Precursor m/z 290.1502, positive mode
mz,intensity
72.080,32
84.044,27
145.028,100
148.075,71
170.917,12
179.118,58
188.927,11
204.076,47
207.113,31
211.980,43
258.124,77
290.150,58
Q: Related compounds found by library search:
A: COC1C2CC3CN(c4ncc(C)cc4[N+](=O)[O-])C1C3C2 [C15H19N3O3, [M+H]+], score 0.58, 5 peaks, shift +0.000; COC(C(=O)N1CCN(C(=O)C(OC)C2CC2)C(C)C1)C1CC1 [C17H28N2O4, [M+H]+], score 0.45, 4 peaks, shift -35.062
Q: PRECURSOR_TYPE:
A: [M+H]+
Q: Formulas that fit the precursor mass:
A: C15H19N3O3 (+1.0 ppm), C12H23ClF3NO (+3.1 ppm), C10H20ClN7O (+3.9 ppm), C13H24NO4P (-4.7 ppm); 11 CHNOPSFCl formulas within 5 ppm
Q: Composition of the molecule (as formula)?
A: C15H19N3O3
Q: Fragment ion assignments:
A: 258.124 C14H16N3O2+; 204.076 C10H10N3O2+; 179.118 C10H15N2O+; 148.075 C9H10NO+; 72.080 C4H10N+
Q: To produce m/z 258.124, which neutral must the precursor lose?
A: CH4O
Q: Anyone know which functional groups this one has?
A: amide, lactam, pyridine
Q: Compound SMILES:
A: CN(C(=O)C1CCC(=O)N1)C1CCOC1c1cccnc1
Q: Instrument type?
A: Orbitrap ID-X
Q: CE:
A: NCE 30
